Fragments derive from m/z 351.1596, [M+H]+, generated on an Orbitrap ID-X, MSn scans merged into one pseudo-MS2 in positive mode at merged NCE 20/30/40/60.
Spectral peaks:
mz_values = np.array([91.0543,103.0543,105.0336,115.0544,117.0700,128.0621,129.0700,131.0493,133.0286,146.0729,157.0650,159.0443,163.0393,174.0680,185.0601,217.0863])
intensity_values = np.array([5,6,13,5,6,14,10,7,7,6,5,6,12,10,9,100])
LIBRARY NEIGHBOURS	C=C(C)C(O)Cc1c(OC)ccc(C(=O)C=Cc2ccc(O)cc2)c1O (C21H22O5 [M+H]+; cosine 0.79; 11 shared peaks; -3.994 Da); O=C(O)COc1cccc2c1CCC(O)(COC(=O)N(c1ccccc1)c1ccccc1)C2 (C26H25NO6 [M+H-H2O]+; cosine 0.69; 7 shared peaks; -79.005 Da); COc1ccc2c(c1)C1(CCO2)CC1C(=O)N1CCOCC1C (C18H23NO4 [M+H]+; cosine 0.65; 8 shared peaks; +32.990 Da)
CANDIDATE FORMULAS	C14H24ClFN4O3 (+0.6 ppm), C16H28Cl2N2O2 (-1.3 ppm), C22H22O4 (+1.5 ppm), C19H23FO5 (-1.8 ppm), C10H23ClN10S (+2.0 ppm); 30 CHNOPSFCl formulas within 5 ppm
FORMULA	C22H22O4
PRECURSOR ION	C22H23O4+
SMILES	COc1ccc(C=CC(=O)c2ccc(OC)c3c2OC(C)(C)C=C3)cc1
NAME	Millepachine
